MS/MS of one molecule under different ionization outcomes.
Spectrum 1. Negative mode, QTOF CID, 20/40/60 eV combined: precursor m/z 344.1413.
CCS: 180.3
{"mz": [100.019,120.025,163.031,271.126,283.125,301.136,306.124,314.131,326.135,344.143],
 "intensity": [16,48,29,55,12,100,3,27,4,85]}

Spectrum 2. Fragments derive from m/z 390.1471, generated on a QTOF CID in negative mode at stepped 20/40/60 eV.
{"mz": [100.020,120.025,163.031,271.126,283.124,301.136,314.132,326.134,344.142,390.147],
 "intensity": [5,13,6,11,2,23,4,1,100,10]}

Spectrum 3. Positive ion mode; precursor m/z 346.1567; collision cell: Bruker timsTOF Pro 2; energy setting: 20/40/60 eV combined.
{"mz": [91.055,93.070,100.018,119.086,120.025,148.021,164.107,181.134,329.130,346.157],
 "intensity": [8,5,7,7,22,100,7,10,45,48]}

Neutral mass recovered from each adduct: 345.1486 from 344.1413 as [M-H]-; 345.1489 from 390.1471 as [M+HCOO]-; 345.1494 from 346.1567 as [M+H]+.
formula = C18H20FN3O3
fragments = from the [M-H]- precursor, 314.131 C17H17FN3O2-, 301.136 C17H18FN2O2-, 271.126 C16H16FN2O-, 163.031 C8H4FN2O-, 120.025 C7H3FN-
smiles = N#Cc1cc(C(=O)N2CCC(C3OCCC3C(N)=O)CC2)ccc1F
